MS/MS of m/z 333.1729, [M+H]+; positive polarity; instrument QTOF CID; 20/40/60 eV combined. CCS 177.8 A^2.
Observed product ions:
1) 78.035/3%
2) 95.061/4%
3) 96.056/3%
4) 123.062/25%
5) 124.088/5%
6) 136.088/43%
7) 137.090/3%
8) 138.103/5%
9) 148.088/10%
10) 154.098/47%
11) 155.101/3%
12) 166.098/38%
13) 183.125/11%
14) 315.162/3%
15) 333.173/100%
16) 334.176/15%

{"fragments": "138.103 C7H12N3+; 123.062 C8H8F+", "formula": "C17H21FN4O2", "rdbe": "9", "groups": "amide, benzene ring, aryl fluoride", "smiles": "Cc1ccc(F)c(CC(=O)NCC2CCOC2c2nnc(C)[nH]2)c1"}
